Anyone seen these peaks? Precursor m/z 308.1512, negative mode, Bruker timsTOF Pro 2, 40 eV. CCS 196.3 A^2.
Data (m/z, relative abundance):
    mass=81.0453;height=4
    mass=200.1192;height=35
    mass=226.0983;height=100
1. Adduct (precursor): [M-H]-
2. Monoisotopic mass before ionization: 309.1590
3. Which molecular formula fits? C17H19N5O
4. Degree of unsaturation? 11
5. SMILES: Cc1cc(C)c(-c2cc(NC(=O)c3cnn(C)c3)[nH]n2)cc1C
